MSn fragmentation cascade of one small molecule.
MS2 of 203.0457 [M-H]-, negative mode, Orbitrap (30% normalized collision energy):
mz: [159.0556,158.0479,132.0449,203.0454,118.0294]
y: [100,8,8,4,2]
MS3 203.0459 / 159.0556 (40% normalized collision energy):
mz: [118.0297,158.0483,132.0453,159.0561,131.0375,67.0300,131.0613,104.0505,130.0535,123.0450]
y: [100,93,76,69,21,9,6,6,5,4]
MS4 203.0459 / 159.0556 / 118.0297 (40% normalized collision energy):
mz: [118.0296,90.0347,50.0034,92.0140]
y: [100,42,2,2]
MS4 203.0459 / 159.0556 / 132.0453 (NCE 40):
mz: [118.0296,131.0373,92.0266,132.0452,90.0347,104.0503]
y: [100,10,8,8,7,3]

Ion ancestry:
C10H7N2O3-, minus CO2 gives C9H7N2O-, minus C2H3N gives C7H4NO-
C10H7N2O3-, minus CO2 gives C9H7N2O-, minus CHN gives C8H6NO-
1. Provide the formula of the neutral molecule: C10H8N2O3
2. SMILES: OC(=O)c1cc(-n2ccnc2)ccc1O
